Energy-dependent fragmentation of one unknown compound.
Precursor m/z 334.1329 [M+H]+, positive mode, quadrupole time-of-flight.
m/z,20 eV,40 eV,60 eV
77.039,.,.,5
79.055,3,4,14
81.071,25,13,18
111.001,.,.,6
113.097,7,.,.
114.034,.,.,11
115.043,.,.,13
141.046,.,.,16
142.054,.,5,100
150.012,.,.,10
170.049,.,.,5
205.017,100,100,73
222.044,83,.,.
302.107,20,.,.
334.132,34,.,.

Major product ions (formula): 302.107 C16H17ClN3O+, 222.044 C10H9ClN3O+, 205.017 C10H6ClN2O+, 81.071 C6H9+, 79.055 C6H7+. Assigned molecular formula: C17H20ClN3O2. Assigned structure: Clc1ccc(-n2ccc(C(=O)NC3CCC(OC)CC3)n2)cc1.
